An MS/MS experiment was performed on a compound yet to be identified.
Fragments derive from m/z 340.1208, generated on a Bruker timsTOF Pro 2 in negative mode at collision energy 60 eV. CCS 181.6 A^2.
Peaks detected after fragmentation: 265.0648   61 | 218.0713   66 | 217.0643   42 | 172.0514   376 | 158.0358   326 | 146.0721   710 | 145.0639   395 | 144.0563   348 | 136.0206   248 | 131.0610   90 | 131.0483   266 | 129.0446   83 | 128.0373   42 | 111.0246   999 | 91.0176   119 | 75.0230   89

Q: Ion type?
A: [M-H]-
Q: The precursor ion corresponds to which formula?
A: C17H15FN5O2-
Q: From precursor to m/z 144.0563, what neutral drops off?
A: C9H9FN2O2
Q: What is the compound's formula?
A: C17H16FN5O2
Q: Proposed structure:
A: CCOc1c(F)cccc1C(=O)Nc1ccc(C)c(-n2cnnn2)c1
